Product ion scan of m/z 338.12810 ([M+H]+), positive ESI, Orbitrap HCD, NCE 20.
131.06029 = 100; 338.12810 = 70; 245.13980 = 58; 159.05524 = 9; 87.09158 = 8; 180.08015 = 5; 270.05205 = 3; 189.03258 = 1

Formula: C14H19N5O3S
Smiles: CNS(=O)(=O)N1CCN(C(=O)Cc2c[nH]c3ncccc23)CC1
